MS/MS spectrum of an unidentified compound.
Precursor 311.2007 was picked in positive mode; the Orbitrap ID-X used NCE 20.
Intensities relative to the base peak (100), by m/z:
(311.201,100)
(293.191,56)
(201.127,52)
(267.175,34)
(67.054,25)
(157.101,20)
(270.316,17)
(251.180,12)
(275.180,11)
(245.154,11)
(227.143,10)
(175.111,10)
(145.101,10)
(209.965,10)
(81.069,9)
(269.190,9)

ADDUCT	[M+H-2H2O]+
FORMULA	C21H30O4
SMILES	CC(=O)C1=CCC2C3CC=C4CC(O)CC(O)C4(C)C3C(O)CC12C
